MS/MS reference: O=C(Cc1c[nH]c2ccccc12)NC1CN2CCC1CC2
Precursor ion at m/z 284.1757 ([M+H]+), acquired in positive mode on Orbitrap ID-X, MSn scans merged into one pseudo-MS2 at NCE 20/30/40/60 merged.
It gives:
<peaks>
55.0541 (8) (C4H7+)
56.0494 (7) (C3H6N+)
68.0493 (7) (C4H6N+)
79.0540 (7) (C6H7+)
81.0697 (15) (C6H9+)
82.0649 (21) (C5H8N+)
93.0697 (4) (C7H9+)
95.0491 (3)
95.0728 (3) (C6H9N+)
108.0807 (4) (C7H10N+)
110.0963 (32) (C7H12N+)
127.1229 (4) (C7H15N2+)
128.1069 (3)
130.0651 (51) (C9H8N+)
153.1022 (33) (C8H13N2O+)
284.1758 (100) (C17H22N3O+)
</peaks>
